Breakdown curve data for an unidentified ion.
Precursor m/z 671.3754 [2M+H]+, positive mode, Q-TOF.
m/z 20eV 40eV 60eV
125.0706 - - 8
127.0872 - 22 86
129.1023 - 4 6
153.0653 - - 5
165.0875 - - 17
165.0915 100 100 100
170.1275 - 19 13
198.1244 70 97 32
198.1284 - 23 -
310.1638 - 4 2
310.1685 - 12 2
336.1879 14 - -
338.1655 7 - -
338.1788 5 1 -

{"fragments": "198.1244 C9H16N3O2+; 170.1275 C8H16N3O+; 165.0915 C10H13O2+; 127.0872 C6H11N2O+", "formula": "C17H25N3O4", "smiles": "CCN1CCN(C(=O)NC(C)c2ccc(OC)cc2OC)CC1=O"}
